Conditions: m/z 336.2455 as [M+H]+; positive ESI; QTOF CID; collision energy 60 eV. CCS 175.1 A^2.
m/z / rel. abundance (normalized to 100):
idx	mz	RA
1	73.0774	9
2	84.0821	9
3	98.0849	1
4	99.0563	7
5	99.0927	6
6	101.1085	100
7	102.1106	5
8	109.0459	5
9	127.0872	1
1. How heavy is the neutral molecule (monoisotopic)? 335.2373
2. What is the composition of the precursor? C19H31FN3O+
3. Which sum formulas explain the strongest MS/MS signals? 101.1085 C5H13N2+; 84.0821 C5H10N+; 73.0774 C3H9N2+
4. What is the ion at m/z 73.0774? C3H9N2+
5. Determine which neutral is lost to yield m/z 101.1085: C14H18FNO
6. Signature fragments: 109.0459 = fluorobenzyl
7. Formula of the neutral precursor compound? C19H30FN3O
8. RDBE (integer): 6
9. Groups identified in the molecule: tertiary amine, urea, benzene ring, aryl fluoride
10. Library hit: 4-tert-butyl-N-[1-(4-fluorophenyl)propan-2-yl]-1,4-diazepane-1-carboxamide
11. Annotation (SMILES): CC(Cc1ccc(F)cc1)NC(=O)N1CCCN(C(C)(C)C)CC1
